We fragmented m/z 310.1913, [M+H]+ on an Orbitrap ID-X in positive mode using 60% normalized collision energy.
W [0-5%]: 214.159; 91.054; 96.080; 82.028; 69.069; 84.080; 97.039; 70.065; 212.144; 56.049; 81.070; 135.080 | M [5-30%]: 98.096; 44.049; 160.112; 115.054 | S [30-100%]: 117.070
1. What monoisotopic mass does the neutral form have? 309.1841
2. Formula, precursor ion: C19H24N3O+
3. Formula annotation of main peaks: 117.070 C9H9+, 98.096 C6H12N+, 44.049 C2H6N+
4. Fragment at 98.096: C6H12N+
5. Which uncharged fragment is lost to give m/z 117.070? C10H15N3O
6. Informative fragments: 91.054 = benzyl/tropylium
7. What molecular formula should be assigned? C19H23N3O
8. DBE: 10
9. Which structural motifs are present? tertiary amine, benzene ring, piperidine, pyrimidine
10. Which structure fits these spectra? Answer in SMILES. c1cnc(OCC2CCCN(C3Cc4ccccc4C3)C2)nc1
